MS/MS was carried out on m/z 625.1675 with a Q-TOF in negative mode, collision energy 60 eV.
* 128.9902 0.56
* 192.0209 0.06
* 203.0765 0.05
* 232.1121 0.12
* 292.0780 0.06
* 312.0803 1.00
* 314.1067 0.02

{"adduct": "[2M-H]-", "neutral_mass": "313.0881", "formula": "C15H17ClFNO3", "smiles": "O=C(O)CCC1CCCN(C(=O)c2cc(Cl)ccc2F)C1", "name": "3-[1-(5-chloro-2-fluorobenzoyl)piperidin-3-yl]propanoic acid"}
